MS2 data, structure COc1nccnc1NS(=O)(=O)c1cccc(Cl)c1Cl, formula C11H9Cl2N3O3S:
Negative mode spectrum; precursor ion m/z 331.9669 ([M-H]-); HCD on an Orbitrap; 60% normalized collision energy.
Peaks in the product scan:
92.025 / 30 <C4H2N3->
94.041 / 46 <C4H4N3->
108.020 / 100 <C4H2N3O->
144.961 / 27 <C6H3Cl2->
164.025 / 67
215.996 / 29
